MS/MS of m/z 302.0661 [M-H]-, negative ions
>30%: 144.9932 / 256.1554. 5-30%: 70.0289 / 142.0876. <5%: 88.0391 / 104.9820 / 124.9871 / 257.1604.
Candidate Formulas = C13H15F2NO3S (-2.3 ppm), C7H15ClFN5O5 (-4.0 ppm), C10H16F3NO4S (-6.1 ppm); 49 CHNOPSFCl formulas within 10 ppm
Formula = C13H15F2NO3S
Fragments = 142.0876 C7H12NO2-, 70.0289 C3H4NO-
Smiles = C(=O)(CCSc1cc(F)ccc1F)N(C)CCC(=O)O
Instrument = Bruker timsTOF Pro 2
Collision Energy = stepped 20/40/60 eV
Ccs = 174.9
